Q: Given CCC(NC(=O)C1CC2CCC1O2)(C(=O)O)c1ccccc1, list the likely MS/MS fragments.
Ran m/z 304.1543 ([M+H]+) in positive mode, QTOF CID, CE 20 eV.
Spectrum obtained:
[79.055 | 12 "C6H7+"; 81.034 | 7 "C5H5O+"; 91.055 | 5 "C7H7+"; 97.065 | 13 "C6H9O+"; 107.050 | 21 "C7H7O+"; 117.071 | 3 "C9H9+"; 119.087 | 5 "C9H11+"; 125.061 | 44 "C7H9O2+"; 134.097 | 76 "C9H12N+"; 135.082 | 23 "C9H11O+"; 142.087 | 30 "C7H12NO2+"; 145.066 | 3 "C10H9O+"; 163.076 | 97 "C10H11O2+"; 180.103 | 100 "C10H14NO2+"; 258.150 | 37 "C16H20NO2+"; 304.155 | 23 "C17H22NO4+"]
